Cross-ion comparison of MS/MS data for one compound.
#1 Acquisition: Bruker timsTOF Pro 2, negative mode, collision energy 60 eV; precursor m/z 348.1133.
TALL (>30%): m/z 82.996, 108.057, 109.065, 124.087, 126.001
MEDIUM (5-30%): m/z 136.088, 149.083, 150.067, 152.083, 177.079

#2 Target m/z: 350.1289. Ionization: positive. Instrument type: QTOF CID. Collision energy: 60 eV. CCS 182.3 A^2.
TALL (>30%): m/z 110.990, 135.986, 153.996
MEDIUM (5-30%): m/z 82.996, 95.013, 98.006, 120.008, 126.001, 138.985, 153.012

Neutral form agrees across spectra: 349.1206 from 348.1133 as [M-H]-; 349.1216 from 350.1289 as [M+H]+.
Question: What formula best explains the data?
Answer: C15H19N5O3S
Question: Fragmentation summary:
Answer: from the [M-H]- precursor, 136.088 C7H10N3-; 126.001 C5H4NOS-; 124.087 C6H10N3-; 108.057 C5H6N3-; 82.996 C4H3S-
Question: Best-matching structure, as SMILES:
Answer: CC(C)c1n[nH]c(C2CN(C(=O)c3cc(C(N)=O)cs3)CCO2)n1
Question: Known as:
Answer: 5-{2-[3-(propan-2-yl)-1H-1,2,4-triazol-5-yl]morpholine-4-carbonyl}thiophene-3-carboxamide
